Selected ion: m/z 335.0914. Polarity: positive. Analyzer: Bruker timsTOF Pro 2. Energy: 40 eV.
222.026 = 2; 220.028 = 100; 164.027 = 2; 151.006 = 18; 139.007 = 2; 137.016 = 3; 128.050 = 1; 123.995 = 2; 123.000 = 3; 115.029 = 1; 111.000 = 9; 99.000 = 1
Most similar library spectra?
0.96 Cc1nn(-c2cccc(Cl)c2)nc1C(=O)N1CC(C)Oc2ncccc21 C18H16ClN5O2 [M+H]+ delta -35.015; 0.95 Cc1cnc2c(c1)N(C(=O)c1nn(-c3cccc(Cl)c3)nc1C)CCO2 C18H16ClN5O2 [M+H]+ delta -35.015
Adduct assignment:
[M+H]+
What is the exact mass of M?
334.0833
Determine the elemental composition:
C15H15ClN4O3
Assign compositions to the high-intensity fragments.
220.028 C10H7ClN3O+, 111.000 C6H4Cl+
Anyone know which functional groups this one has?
carboxylic acid, amide, benzene ring, aryl chloride
Any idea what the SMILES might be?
Cc1nn(-c2cccc(Cl)c2)nc1C(=O)N(CC(=O)O)C1CC1
